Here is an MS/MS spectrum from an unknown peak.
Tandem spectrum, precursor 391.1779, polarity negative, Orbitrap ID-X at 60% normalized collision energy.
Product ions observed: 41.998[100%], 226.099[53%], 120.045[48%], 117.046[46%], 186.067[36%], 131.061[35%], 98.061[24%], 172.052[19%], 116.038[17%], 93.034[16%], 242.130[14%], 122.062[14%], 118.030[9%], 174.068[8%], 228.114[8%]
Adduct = [M-H]-
Neutral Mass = 392.1848
Fragments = 226.099 C13H12N3O-; 186.067 C10H8N3O-; 172.052 C9H6N3O-; 120.045 C7H6NO-; 117.046 C7H5N2-; 116.038 C7H4N2-; 98.061 C5H8NO-; 41.998 CNO-
Formula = C22H24N4O3
Smiles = COc1ccccc1CNC(=O)C1CCCN(C(=O)c2ccc3[nH]ncc3c2)C1
